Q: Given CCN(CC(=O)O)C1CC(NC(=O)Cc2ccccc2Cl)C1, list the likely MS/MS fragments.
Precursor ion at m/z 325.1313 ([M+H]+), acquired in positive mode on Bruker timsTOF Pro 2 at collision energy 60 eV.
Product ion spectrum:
70.0659:6[C4H8N+] 89.0391:7[C7H5+] 90.0461:4[C7H6+] 99.0003:7 125.0158:100[C7H6Cl+]
